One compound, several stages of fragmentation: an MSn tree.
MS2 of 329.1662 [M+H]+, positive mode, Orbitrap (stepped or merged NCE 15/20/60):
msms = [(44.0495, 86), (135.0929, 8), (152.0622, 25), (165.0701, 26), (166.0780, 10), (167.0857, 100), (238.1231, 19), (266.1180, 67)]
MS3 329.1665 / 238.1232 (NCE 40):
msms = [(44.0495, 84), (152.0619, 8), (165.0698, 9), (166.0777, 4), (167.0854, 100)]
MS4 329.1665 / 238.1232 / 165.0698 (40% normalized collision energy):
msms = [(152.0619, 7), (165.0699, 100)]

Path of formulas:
C19H22FN2O2+, minus C3H6FNO gives C16H16NO+, minus C3H7NO gives C13H9+
Question: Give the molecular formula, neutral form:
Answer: C19H21FN2O2
Question: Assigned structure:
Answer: CC(NC(=O)C(c1ccccc1)c1ccccc1)C(=O)NCCF
